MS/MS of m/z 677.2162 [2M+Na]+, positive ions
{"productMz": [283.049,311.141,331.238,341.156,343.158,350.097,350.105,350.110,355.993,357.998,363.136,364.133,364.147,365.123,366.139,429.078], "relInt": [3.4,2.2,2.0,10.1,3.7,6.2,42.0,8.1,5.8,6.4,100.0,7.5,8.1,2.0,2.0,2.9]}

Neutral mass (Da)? 327.1140. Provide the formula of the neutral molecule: C15H21NO5S. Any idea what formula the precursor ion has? C30H42N2NaO10S2+. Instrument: Bruker timsTOF Pro 2. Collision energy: 20 eV. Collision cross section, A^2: 250.9.
